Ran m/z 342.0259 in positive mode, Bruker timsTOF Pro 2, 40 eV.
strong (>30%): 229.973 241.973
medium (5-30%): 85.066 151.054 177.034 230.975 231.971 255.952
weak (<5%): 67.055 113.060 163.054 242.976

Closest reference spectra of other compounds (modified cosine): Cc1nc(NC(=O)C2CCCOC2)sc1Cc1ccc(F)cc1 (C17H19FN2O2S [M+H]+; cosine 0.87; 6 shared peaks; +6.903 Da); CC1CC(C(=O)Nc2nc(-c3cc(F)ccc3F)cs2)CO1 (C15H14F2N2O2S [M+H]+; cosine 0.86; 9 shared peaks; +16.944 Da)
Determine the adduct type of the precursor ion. [M+H]+
Molecular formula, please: C13H13BrFN3O2
Q: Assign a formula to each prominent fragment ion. 255.952 C8H4BrFN3O+, 241.973 C8H6BrFN3+, 229.973 C7H6BrFN3+, 85.066 C5H9O+
Annotated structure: O=C(Nc1nc2cc(Br)c(F)cc2[nH]1)C1CCCOC1
Name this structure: N-(5-bromo-6-fluoro-1H-1,3-benzodiazol-2-yl)oxane-3-carboxamide
